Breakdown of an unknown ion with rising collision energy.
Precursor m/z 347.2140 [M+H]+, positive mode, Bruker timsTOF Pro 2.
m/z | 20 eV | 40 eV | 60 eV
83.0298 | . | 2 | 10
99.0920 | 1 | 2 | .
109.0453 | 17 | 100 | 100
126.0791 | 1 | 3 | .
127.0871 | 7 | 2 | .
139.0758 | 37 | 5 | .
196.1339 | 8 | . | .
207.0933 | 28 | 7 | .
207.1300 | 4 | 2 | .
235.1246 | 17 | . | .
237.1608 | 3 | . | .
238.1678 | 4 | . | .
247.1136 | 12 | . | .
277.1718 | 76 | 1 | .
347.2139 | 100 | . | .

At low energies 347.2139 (C20H28FN2O2+) dominates the spectrum; 109.0453 (C7H6F+) does so at high energies.
Determine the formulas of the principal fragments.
277.1718 C16H22FN2O+, 235.1246 C13H16FN2O+, 207.0933 C11H12FN2O+, 139.0758 C8H11O2+, 109.0453 C7H6F+
Write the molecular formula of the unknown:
C20H27FN2O2
Q: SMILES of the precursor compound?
C(=O)(C1CCOC1C(=C)C)N1CCCN(Cc2ccc(F)cc2)CC1
What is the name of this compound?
1-[(4-fluorophenyl)methyl]-4-[(2S,3R)-2-(prop-1-en-2-yl)oxolane-3-carbonyl]-1,4-diazepane
